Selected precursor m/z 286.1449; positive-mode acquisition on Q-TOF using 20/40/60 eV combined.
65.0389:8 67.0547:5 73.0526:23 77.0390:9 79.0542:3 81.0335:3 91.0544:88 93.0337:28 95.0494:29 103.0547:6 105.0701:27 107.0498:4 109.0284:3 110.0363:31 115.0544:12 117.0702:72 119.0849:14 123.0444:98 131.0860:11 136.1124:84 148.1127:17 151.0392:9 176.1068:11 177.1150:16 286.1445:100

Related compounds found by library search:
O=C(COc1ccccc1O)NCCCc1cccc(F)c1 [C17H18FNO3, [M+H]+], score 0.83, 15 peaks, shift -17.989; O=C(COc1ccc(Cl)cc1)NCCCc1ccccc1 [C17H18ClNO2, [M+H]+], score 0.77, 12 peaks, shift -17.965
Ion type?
[M+H]+
Formula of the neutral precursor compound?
C17H19NO3
Fragment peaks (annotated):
136.1124 C9H14N+; 123.0444 C7H7O2+; 117.0702 C9H9+; 110.0363 C6H6O2+; 91.0544 C7H7+
Q: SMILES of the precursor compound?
c1cccc(CCCNC(=O)COc2ccc(O)cc2)c1
